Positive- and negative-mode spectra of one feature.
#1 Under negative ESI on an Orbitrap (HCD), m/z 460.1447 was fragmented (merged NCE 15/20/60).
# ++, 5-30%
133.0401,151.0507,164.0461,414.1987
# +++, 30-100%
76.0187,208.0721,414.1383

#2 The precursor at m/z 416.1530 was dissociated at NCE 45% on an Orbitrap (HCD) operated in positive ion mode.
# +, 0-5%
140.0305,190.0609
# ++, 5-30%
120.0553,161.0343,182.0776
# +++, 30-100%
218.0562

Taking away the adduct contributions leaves 415.1465 from 460.1447 as [M+HCOO]-, 415.1457 from 416.1530 as [M+H]+.
Q: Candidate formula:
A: C20H19F2N5O3
Q: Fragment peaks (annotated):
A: from the [M+H]+ precursor, 218.0562 C10H8N3O3+; 182.0776 C10H10F2N+; 161.0343 C8H5N2O2+
Q: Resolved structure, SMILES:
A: Cn1c(=O)c2cc(C(=O)NC3CCN(c4ccc(F)cc4F)C3)cnc2n(C)c1=O
